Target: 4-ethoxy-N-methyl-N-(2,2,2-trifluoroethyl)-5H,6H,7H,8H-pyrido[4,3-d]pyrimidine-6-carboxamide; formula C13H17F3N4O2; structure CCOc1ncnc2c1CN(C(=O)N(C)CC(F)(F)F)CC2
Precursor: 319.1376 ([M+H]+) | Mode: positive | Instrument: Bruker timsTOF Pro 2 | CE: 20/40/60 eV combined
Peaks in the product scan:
319.139 100 C13H18F3N4O2+
123.056 33
108.045 28
178.062 26 C8H8N3O2+
151.051 19
291.107 15 C11H14F3N4O2+
151.087 15
80.050 10
97.041 7
206.093 7 C10H12N3O2+
96.045 6
140.033 5 C4H5F3NO+
Collision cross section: 165.8
